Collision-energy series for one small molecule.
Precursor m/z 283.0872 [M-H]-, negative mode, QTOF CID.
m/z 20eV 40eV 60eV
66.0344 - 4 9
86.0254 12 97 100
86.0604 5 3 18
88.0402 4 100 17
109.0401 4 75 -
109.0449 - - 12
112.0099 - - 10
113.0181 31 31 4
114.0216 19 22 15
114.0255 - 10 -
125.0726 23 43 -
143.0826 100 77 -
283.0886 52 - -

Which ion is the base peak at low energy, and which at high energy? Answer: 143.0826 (C6H11N2O2-) and 86.0254 (C3H4NO2-), respectively.
FRAGMENTS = 143.0826 C6H11N2O2-, 125.0726 C6H9N2O-, 113.0181 C4H5N2S-, 112.0099 C4H4N2S-, 109.0401 C5H5N2O-, 88.0402 C3H6NO2-, 86.0604 C4H8NO-, 86.0254 C3H4NO2-
FORMULA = C11H16N4O3S
SMILES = CNC(=O)C1CN(C(=O)Nc2nc(C)cs2)CCO1
